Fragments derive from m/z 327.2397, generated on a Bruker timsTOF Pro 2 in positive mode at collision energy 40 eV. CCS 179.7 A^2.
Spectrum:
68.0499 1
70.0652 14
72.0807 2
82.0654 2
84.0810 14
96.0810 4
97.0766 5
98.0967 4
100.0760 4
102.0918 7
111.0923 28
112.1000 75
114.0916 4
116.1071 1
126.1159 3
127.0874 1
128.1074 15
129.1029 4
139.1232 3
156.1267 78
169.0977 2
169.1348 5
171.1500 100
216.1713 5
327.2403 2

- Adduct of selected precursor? [M+H]+
- Propose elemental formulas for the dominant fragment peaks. 171.1500 C9H19N2O+, 156.1267 C8H16N2O+, 128.1074 C7H14NO+, 112.1000 C6H12N2+, 111.0923 C6H11N2+
- Molecular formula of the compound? C16H30N4O3
- Anyone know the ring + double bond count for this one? 4
- Identify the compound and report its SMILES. COCCN1CCN(CC(=O)NC2CCCCNC2=O)CC1C
- Name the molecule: 2-[4-(2-methoxyethyl)-3-methylpiperazin-1-yl]-N-(2-oxoazepan-3-yl)acetamide
